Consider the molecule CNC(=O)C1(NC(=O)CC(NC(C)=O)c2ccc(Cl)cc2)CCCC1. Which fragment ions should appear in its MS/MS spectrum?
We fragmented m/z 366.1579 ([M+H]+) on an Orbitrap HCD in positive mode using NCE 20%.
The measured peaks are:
84.081=100 <C5H10N+>, 143.118=6 <C7H15N2O+>, 165.011=2 <C9H6ClO+>, 182.037=6 <C9H9ClNO+>, 224.048=8 <C11H11ClNO2+>, 248.084=10 <C14H15ClNO+>
276.079=25 <C15H15ClNO2+>, 307.121=5 <C16H20ClN2O2+>, 335.116=7 <C17H20ClN2O3+>
